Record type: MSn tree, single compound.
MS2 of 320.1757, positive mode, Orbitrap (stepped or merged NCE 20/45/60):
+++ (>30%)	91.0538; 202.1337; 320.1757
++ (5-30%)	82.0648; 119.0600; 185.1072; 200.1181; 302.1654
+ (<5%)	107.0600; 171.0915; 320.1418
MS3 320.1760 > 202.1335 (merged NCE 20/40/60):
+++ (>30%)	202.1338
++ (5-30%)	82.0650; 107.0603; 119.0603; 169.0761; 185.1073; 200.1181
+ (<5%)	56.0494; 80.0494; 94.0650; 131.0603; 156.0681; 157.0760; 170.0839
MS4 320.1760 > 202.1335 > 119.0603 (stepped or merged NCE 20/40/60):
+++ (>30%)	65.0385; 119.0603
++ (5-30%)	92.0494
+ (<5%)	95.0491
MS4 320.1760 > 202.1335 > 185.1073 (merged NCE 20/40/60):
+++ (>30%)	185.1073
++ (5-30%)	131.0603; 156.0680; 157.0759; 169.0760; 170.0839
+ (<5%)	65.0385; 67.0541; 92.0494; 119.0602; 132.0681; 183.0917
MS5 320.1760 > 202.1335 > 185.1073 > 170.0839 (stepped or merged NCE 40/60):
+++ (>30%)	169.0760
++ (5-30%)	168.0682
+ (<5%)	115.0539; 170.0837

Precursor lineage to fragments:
C20H22N3O+ -(C8H6O)-> C12H16N3+ -(C5H9N)-> C7H7N2+
C20H22N3O+ -(C8H6O)-> C12H16N3+ -(H3N)-> C12H13N2+ -(CH3)-> C11H10N2+
adduct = [M+H]+
formula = C20H21N3O
smiles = O=C(Cc1ccccc1)N1CCC(c2nc3ccccc3[nH]2)CC1
